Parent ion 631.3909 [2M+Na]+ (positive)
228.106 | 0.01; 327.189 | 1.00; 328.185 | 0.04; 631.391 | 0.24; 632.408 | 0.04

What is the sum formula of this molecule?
C15H24N6O
Formula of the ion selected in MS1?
C30H48N12NaO2+
Main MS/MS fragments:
327.189 C15H24N6NaO+
MS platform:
Bruker timsTOF Pro 2
Collision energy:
20 eV
Collision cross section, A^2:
268.9
